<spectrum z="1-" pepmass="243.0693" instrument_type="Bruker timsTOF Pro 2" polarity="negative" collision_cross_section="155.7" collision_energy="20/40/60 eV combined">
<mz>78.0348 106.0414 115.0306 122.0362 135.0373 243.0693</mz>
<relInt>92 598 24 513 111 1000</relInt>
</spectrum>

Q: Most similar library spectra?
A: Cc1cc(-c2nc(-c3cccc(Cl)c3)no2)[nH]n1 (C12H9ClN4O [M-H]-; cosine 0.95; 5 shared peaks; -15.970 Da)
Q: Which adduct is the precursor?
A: [M-H]-
Q: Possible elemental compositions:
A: C6H17ClN4O2S (+2.1 ppm), C12H9FN4O (+2.2 ppm), C8H17FO5S (-6.1 ppm); 23 CHNOPSFCl formulas within 10 ppm
Q: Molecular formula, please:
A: C12H9FN4O
Q: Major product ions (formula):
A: 135.0373 C7H4FN2-
Q: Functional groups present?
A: benzene ring, pyrazole, aryl fluoride
Q: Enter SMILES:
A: Cc1cc(-c2nc(-c3ccccc3F)no2)[nH]n1
